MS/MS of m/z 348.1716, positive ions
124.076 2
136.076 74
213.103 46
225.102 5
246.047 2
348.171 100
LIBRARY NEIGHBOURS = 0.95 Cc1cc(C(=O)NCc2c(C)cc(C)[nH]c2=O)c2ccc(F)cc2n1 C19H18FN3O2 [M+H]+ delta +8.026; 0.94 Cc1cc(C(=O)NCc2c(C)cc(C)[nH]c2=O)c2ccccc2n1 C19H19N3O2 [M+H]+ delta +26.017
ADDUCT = [M+H]+
CANDIDATE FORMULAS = C18H22FN3O3 (-0.6 ppm), C21H21N3O2 (+2.7 ppm), C12H24F3N3O5 (-7.1 ppm); 51 CHNOPSFCl formulas within 10 ppm
FORMULA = C21H21N3O2
PRECURSOR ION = C21H22N3O2+
FRAGMENTS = 225.102 C14H13N2O+; 213.103 C13H13N2O+; 136.076 C8H10NO+
SMILES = Cc1cc(C)c(CNC(=O)c2cc(C3CC3)nc3ccccc23)c(=O)[nH]1
NAME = 2-cyclopropyl-N-[(4,6-dimethyl-2-oxo-1,2-dihydropyridin-3-yl)methyl]quinoline-4-carboxamide
INSTRUMENT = Bruker timsTOF Pro 2
COLLISION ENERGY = 20 eV
CCS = 188.8
